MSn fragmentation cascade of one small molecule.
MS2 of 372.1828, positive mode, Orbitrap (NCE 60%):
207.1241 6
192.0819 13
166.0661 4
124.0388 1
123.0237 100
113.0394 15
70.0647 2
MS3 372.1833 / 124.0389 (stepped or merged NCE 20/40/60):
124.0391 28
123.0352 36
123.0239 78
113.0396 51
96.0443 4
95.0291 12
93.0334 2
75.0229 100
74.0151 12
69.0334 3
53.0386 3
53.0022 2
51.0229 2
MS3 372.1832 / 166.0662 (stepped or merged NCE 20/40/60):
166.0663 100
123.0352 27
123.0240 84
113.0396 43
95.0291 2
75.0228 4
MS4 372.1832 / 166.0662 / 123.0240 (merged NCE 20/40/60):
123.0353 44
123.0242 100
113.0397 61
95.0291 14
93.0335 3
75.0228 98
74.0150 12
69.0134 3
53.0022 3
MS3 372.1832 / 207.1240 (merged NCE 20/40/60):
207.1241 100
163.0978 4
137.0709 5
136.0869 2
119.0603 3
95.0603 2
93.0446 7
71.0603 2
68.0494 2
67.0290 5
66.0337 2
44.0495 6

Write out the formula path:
C19H23FN5O2+, minus C10H14N4O gives C9H9FNO+, minus C2H5N gives C7H4FO+
C19H23FN5O2+, minus C9H8FNO gives C10H15N4O+
1. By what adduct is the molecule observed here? [M+H]+
2. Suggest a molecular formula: C19H22FN5O2
3. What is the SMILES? O=C(c1cccc(F)c1)N1CCN(c2cc(N3CCOCC3)ncn2)CC1
